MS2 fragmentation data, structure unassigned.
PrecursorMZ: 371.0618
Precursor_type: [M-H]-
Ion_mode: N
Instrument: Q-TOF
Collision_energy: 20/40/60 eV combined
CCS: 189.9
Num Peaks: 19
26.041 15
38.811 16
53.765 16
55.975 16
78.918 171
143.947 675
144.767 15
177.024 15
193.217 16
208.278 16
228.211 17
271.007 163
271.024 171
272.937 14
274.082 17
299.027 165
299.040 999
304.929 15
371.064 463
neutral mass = 372.0685
fragments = 299.040 C12H16BrN2O2-, 271.024 C11H14BrNO2-, 143.947 C4H3BrN-
diagnostic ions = 78.918 = bromide
formula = C15H21BrN2O4
groups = carboxylic acid; amide; aryl bromide
smiles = CCn1cc(Br)cc1C(=O)N(CCC(=O)O)CC1CCCO1
